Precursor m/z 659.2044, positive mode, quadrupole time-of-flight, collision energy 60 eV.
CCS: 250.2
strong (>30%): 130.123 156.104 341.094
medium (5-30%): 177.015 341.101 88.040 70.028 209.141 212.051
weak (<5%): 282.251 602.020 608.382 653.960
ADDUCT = [2M+Na]+
FORMULA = C13H22N2O3S2
PRECURSOR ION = C26H44N4NaO6S4+
GROUPS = alcohol, sulfonamide, pyrrolidine, thiophene
NAME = 3-(hydroxymethyl)-N-methyl-N-(propan-2-yl)-4-(thiophen-3-yl)pyrrolidine-1-sulfonamide
SMILES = c1(C2CN(S(=O)(=O)N(C)C(C)C)CC2CO)ccsc1
